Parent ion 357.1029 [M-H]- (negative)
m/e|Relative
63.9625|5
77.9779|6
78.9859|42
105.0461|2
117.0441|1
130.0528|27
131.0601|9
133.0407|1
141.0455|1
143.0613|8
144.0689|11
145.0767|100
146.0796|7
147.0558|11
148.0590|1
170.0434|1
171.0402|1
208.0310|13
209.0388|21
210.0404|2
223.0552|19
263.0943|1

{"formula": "C17H18N4O3S", "fragments": "223.0552 C10H11N2O2S-; 209.0388 C9H9N2O2S-; 208.0310 C9H8N2O2S-; 145.0767 C9H9N2-; 78.9859 CH3O2S-", "groups": "amide, sulfone, benzene ring, pyridine, imidazole", "smiles": "CS(=O)(=O)Cc1nc2ccccc2n1CC(=O)NCc1ccccn1", "instrument": "Bruker timsTOF Pro 2", "collision_energy": "40 eV", "ccs": "195.3"}
